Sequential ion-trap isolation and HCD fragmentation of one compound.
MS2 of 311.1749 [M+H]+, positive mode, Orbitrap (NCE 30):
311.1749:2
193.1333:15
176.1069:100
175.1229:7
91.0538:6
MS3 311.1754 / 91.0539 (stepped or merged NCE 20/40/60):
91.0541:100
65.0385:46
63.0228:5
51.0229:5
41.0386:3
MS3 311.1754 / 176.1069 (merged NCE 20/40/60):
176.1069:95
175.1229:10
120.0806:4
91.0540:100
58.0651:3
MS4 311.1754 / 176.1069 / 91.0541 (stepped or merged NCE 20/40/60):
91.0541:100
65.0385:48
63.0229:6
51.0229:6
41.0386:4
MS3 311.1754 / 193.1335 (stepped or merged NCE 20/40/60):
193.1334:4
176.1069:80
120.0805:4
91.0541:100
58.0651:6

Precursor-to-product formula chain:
C19H23N2O2+, minus C12H16N2O2 gives C7H7+
C19H23N2O2+, minus C8H9NO gives C11H14NO+, minus C4H7NO gives C7H7+
C19H23N2O2+, minus C8H6O gives C11H17N2O+
1. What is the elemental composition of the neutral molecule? C19H22N2O2
2. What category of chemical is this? Benzenoids > Benzene and substituted derivatives
3. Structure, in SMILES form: O=C(Cc1ccccc1)NCCCNC(=O)Cc1ccccc1
4. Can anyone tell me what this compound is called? N,N'-propane-1,3-diylbis(2-phenylacetamide)
